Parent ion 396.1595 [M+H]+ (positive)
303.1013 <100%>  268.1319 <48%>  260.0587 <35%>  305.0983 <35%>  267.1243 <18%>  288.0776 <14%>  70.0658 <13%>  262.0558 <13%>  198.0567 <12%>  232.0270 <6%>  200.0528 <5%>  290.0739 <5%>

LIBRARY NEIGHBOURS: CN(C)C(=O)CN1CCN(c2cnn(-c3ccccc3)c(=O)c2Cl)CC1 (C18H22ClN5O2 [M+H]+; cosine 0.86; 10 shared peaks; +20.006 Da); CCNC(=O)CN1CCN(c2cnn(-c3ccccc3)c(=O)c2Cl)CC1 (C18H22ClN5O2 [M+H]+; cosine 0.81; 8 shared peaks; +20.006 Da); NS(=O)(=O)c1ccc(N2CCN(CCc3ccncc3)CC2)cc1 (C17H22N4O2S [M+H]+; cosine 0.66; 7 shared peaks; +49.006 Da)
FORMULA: C21H22ClN5O
SMILES: O=c1c(Cl)c(N2CCN(CCc3ccccn3)CC2)cnn1-c1ccccc1
INSTRUMENT: Bruker timsTOF Pro 2
COLLISION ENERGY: 40 eV
CCS: 201.9
